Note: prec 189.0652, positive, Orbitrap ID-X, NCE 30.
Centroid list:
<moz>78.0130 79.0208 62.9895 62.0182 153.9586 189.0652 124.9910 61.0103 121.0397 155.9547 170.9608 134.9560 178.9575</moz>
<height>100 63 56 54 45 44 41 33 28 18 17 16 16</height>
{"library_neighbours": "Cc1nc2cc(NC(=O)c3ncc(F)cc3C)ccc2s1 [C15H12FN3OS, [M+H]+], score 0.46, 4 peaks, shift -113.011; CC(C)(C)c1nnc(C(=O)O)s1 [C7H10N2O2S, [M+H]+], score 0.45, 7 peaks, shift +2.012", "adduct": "[M+H-H2O]+", "candidate_formulas": "C5H11ClN6O (+1.0 ppm), C5H10F4N2O2 (+3.1 ppm), C10H10N2O3 (-3.2 ppm); 4 CHNOPSFCl formulas within 5 ppm", "formula": "C10H10N2O3", "precursor_ion": "C10H9N2O2+", "rdbe": "7", "groups": "carboxylic acid, amide, pyridine", "smiles": "O=C(O)C1CC1C(=O)Nc1ccncc1"}
